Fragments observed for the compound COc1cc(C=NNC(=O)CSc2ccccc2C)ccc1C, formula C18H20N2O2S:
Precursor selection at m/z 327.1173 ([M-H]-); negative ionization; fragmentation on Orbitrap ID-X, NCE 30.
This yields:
-----
[123.027, 1000],
[180.048, 135],
[163.087, 127],
[163.021, 80],
[253.134, 74],
[327.117, 41]
-----
